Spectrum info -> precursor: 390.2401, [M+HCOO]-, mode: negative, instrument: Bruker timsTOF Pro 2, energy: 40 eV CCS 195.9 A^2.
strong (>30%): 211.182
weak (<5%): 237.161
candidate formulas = C20H31N3O2 (+0.8 ppm), C18H36NO3P (-4.0 ppm), C16H27N9 (+8.6 ppm); 13 CHNOPSFCl formulas within 10 ppm
formula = C20H31N3O2
precursor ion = C21H32N3O4-
fragments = 211.182 C12H23N2O-
smiles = CC(C)CC1(CNC(=O)CNC(=O)NCc2ccccc2)CCCC1
name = 2-[(benzylcarbamoyl)amino]-N-{[1-(2-methylpropyl)cyclopentyl]methyl}acetamide
